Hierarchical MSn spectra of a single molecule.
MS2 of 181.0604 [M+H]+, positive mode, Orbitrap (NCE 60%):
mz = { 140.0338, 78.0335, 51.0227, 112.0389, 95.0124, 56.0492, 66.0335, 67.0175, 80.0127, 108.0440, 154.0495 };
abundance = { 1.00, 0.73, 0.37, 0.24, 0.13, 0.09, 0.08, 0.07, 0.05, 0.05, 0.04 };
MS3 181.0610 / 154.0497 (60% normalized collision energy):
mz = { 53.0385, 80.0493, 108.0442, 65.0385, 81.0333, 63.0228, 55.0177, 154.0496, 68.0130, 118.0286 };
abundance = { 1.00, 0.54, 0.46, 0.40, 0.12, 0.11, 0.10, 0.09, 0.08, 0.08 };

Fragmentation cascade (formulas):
C8H9N2O3+, minus CHN gives C7H8NO3+
Question: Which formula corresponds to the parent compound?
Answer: C8H8N2O3
Question: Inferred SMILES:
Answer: CNC(=O)c1ccc(C(=O)O)cn1
